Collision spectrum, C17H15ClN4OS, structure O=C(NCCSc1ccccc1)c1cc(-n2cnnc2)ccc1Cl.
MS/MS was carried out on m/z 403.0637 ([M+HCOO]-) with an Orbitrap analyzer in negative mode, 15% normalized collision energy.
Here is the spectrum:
Ion at 44.9976, int. 0.03; Ion at 109.0109, int. 1.00; Ion at 151.0056, int. 0.11; Ion at 357.0559, int. 0.46.
